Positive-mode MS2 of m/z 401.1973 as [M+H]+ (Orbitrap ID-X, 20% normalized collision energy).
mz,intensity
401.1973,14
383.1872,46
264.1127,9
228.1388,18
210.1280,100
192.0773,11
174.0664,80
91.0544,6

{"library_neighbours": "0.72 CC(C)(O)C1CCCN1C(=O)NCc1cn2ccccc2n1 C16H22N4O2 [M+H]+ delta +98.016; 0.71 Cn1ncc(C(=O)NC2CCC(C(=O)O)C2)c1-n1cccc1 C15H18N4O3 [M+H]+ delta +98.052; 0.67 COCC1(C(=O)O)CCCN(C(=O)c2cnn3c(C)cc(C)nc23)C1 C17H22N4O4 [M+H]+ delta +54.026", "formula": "C24H24N4O2", "precursor_ion": "C24H25N4O2+", "diagnostic_ions": "91.0544 = benzyl/tropylium", "smiles": "c1cnc2nc(CCC(=O)N(Cc3ccccc3)CC(O)c3ccccc3)[nH]c2c1"}
